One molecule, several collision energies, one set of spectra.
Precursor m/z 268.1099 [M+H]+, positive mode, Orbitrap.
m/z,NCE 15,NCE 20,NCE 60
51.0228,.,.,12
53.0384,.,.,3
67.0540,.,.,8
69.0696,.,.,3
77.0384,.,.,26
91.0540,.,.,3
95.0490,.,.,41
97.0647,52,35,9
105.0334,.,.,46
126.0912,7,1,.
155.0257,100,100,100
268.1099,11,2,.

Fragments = 155.0257 C8H8ClO+, 105.0334 C7H5O+, 97.0647 C6H9O+, 95.0490 C6H7O+, 77.0384 C6H5+, 51.0228 C4H3+
Formula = C14H18ClNO2
Smiles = COc1ccc(CNC(=O)C2CC2(C)C)cc1Cl
